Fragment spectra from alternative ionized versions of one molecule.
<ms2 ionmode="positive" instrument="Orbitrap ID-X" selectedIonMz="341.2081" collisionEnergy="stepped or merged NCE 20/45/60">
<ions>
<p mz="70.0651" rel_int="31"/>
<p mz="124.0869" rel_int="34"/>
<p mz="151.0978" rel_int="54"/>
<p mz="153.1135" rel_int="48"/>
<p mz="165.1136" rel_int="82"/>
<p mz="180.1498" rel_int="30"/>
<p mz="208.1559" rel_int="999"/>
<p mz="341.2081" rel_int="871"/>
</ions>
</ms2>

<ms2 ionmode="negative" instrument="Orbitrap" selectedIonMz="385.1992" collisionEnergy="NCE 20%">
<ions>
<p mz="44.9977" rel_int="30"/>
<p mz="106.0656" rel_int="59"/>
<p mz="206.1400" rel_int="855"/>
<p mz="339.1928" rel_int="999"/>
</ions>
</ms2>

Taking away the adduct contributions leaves 340.2008 from 341.2081 as [M+H]+, 340.2010 from 385.1992 as [M+HCOO]-.
1. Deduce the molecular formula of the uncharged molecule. C18H24N6O
2. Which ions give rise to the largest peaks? from the [M+H]+ precursor, 208.1559 C10H18N5+, 165.1136 C8H13N4+, 153.1135 C7H13N4+, 151.0978 C7H11N4+, 124.0869 C6H10N3+
3. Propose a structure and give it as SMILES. Cc1cccc(NC(=O)N2CCN(c3cnnc(N(C)C)c3)CC2)c1
